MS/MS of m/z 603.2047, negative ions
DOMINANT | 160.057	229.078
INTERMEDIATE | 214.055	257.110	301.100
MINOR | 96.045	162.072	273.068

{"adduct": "[2M-H]-", "formula": "C16H15FN2O3", "fragments": "301.100 C16H14FN2O3-, 273.068 C14H10FN2O3-, 257.110 C15H14FN2O-, 229.078 C13H10FN2O-, 160.057 C10H7FN-", "smiles": "Cc1nc2cc(F)ccc2cc1C(=O)NC1(C(=O)O)CCC1", "instrument": "Bruker timsTOF Pro 2", "collision_energy": "60 eV", "ccs": "238.6"}
